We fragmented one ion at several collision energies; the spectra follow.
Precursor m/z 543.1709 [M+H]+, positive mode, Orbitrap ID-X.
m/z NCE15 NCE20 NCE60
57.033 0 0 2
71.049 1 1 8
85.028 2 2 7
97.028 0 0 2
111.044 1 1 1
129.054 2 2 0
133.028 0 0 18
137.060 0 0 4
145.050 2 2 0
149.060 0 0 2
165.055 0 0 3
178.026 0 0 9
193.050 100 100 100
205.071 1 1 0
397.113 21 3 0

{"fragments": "397.113 C18H21O10+, 193.050 C10H9O4+, 133.028 C8H5O2+", "formula": "C24H30O14", "class": "Phenylpropanoids and polyketides > Coumarins and derivatives > Coumarin glycosides", "smiles": "COc1cc2ccc(=O)oc2cc1OC1OC(COC2OC(C)C(O)C(O)C2O)C(O)C(OC(C)=O)C1O"}
